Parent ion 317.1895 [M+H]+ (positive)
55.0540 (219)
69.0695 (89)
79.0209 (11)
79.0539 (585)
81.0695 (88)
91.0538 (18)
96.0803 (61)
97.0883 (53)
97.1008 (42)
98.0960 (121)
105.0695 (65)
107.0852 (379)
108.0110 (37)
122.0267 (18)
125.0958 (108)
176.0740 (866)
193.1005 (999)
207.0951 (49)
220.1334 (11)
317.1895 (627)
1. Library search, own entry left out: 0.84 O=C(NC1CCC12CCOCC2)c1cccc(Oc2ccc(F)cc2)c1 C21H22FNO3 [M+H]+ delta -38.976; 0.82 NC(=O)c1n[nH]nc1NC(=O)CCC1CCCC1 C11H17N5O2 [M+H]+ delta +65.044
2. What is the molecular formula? C15H28N2O3S
3. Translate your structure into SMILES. CS(=O)(=O)N1CCC(CNC(=O)CCC2CCCC2)CC1
4. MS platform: Orbitrap ID-X
5. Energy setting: merged NCE 20/30/60
